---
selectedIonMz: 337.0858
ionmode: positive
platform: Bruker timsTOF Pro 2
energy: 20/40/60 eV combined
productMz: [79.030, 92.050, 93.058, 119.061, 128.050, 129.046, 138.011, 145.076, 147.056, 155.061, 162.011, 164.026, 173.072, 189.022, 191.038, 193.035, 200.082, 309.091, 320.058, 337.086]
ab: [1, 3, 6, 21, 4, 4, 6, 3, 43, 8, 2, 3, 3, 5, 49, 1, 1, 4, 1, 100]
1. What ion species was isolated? [M+H]+
2. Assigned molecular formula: C18H13ClN4O
3. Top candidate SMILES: O=C(c1ccnc(-c2ccc(Cl)cc2)n1)N1CCc2ccncc21
